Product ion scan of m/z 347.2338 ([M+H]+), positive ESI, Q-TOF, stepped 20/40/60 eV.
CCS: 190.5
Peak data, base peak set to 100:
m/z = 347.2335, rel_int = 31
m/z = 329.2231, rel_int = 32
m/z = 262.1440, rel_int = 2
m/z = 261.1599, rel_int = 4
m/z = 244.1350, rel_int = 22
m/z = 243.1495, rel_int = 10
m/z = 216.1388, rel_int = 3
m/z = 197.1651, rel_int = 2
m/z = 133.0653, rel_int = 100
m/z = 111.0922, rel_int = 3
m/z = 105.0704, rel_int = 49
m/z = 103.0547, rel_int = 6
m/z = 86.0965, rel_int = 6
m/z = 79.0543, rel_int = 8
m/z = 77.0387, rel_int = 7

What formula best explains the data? C20H30N2O3
What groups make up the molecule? amide, alcohol, benzene ring, piperidine
Predicted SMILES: Cc1cc(C)cc(C(=O)N2CCCC(C(=O)NC(C)(C)C(C)O)C2)c1
